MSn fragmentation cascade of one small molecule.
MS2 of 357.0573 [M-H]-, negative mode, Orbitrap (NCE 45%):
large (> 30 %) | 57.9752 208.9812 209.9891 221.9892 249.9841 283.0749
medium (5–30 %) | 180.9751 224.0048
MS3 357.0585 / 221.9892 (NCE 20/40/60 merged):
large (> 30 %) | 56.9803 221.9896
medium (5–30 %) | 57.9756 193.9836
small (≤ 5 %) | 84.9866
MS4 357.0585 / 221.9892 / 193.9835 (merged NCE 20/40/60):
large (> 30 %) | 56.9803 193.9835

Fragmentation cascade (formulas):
C17H14ClN4OS-, minus C8H9NO gives C9H5ClN3S-, minus N2 gives C9H5ClNS-
Q: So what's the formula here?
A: C17H15ClN4OS
Q: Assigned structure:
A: Cc1ccccc1NC(=O)CSc1n[nH]c(-c2ccc(Cl)cc2)n1
